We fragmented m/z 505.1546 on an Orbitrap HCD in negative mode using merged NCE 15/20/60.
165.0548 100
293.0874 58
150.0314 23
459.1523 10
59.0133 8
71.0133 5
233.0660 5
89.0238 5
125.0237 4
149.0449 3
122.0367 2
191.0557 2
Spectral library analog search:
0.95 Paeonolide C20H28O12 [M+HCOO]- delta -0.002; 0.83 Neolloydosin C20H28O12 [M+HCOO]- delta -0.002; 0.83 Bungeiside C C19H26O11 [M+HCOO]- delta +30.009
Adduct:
[M+HCOO]-
Which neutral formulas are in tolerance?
C15H30FN4O7PS (+1.5 ppm), C26H30Cl2O3 (-1.7 ppm), C25H21F5N2O (-2.2 ppm), C20H28O12 (-3.6 ppm); 142 CHNOPSFCl formulas within 5 ppm
Deduce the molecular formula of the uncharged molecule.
C20H28O12
Product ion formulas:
293.0874 C11H17O9-, 165.0548 C9H9O3-, 150.0314 C8H6O3-, 71.0133 C3H3O2-, 59.0133 C2H3O2-
Key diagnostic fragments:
59.0133 = acetate or sugar cross-ring ion
Compound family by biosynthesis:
Polyketides; Phloroglucinols; Acyl phloroglucinols
Which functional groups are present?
ketone, alcohol, methoxy, glycoside, benzene ring
Q: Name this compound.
Apiopaeonoside
Structure, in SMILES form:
COc1ccc(C(C)=O)c(OC2OC(COC3OCC(O)(CO)C3O)C(O)C(O)C2O)c1
Organism(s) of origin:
Paeonia suffruticosa
